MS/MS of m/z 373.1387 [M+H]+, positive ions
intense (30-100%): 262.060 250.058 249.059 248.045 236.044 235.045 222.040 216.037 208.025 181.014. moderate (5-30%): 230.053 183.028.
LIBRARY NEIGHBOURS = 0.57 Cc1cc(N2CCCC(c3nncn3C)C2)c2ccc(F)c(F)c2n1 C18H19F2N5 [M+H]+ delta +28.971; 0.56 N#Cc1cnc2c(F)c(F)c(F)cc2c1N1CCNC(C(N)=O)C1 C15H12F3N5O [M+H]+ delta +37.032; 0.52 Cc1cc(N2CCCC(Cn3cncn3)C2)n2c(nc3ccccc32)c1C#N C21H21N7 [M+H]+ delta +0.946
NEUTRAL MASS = 372.1310
CANDIDATE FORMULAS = C18H15F3N6 (+1.1 ppm), C12H17FN8O5 (+2.2 ppm), C14H23F3N2O4S (-4.4 ppm); 114 CHNOPSFCl formulas within 10 ppm
FORMULA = C18H15F3N6
PRECURSOR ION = C18H16F3N6+
FRAGMENTS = 236.044 C11H5F3N3+, 222.040 C11H5F3N2+, 216.037 C11H4F2N3+, 208.025 C10H3F3N2+, 181.014 C9H2F3N+
RDBE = 13
GROUPS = nitrile, benzene ring, pyridine, piperidine, aryl fluoride
NAME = 6,7,8-trifluoro-4-{4-[(1H-1,2,3-triazol-1-yl)methyl]piperidin-1-yl}quinoline-3-carbonitrile
SMILES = n1cc(C#N)c(N2CCC(Cn3ccnn3)CC2)c2cc(F)c(F)c(F)c12
INSTRUMENT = Bruker timsTOF Pro 2
COLLISION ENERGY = 60 eV
CCS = 176.6
